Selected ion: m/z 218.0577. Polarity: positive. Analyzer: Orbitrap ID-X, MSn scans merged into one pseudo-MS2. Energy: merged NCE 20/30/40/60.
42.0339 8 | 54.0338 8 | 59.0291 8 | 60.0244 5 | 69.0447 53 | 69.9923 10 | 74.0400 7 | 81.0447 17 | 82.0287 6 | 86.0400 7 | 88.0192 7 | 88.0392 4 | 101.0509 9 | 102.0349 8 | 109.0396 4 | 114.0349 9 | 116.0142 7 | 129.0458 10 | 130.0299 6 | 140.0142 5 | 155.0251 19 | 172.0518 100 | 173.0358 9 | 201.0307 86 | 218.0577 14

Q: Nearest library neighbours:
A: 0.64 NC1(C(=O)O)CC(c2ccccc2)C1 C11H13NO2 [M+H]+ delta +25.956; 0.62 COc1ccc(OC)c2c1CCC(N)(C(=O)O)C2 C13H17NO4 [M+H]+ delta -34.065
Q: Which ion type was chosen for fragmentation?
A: [M+H]+
Q: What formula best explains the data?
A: C7H8FN3O4
Q: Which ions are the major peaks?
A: 201.0307 C7H6FN2O4+; 172.0518 C6H7FN3O2+; 69.0447 C3H5N2+
Q: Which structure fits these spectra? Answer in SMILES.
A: NC(Cn1cc(F)c(=O)[nH]c1=O)C(=O)O
Q: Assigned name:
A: (S)-(-)-5-fluorowillardiine
